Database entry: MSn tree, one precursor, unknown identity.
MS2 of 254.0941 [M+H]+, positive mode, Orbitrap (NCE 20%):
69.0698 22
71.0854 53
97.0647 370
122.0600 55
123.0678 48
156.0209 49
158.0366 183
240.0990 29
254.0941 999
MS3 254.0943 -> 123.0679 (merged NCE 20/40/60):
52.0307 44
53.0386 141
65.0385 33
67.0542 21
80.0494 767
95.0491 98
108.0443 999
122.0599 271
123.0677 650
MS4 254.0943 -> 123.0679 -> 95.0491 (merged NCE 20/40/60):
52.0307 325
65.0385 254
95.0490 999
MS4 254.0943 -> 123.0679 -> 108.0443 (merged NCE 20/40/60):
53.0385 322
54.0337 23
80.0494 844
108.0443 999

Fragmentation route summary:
C13H17ClNO2+ -(C6H8ClO)-> C7H9NO+ -(CH2N)-> C6H7O+
C13H17ClNO2+ -(C6H8ClO)-> C7H9NO+ -(CH3)-> C6H6NO+
FORMULA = C13H16ClNO2
SMILES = COc1ccc(NC(=O)C2CC2(C)C)cc1Cl
